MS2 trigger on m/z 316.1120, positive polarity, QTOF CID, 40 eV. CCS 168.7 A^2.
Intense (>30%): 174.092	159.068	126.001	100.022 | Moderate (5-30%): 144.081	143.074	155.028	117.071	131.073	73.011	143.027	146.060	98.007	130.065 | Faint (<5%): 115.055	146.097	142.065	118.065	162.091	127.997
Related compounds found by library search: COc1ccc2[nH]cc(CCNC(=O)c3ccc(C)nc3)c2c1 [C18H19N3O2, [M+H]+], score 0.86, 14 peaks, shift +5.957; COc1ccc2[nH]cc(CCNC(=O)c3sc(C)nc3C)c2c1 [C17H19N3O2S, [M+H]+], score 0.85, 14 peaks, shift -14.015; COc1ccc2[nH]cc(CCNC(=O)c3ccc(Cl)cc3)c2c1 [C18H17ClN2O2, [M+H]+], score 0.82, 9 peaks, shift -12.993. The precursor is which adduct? [M+H]+. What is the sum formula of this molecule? C16H17N3O2S. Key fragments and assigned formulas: 174.092 C11H12NO+; 159.068 C10H9NO+; 126.001 C5H4NOS+. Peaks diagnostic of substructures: 130.065 = indolylmethyl (quinolinium). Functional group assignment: amide, methoxy, benzene ring, indole, thiazole. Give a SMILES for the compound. COc1cccc2[nH]cc(CCNC(=O)c3scnc3C)c12.
